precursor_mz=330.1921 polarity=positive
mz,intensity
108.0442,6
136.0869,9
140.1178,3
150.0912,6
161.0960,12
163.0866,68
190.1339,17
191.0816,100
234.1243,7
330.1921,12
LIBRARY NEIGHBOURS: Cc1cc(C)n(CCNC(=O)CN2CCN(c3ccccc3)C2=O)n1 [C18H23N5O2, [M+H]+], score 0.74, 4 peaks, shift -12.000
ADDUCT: [M+H]+
NEUTRAL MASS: 329.1852
FORMULA: C17H23N5O2
GROUPS: amide; pyrazole
SMILES: c1(C)cc(C)nn1CCNC(=O)C(C)n1nc2c(cc1=O)CCC2
INSTRUMENT: Orbitrap ID-X
COLLISION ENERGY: NCE 30
